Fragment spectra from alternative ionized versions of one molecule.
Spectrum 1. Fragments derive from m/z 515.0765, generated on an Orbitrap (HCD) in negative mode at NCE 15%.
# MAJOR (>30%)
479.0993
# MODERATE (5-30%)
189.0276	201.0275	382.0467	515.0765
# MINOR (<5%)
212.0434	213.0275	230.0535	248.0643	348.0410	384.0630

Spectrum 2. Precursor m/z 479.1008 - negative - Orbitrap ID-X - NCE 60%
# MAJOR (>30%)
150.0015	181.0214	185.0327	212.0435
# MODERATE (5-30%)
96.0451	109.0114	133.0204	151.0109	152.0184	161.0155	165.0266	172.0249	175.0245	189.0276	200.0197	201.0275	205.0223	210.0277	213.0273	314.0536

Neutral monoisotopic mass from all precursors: 480.1071 from 515.0765 as [M+Cl]-; 480.1081 from 479.1008 as [M-H]-.
{"formula": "C21H19F3N4O4S", "fragments": "from the [M+Cl]- precursor, 479.0993 C21H18F3N4O4S-, 189.0276 C7H4F3N2O-", "smiles": "Cc1cc(CSc2ccccc2C(=O)NCCNc2ccc(C(F)(F)F)cc2[N+](=O)[O-])on1"}
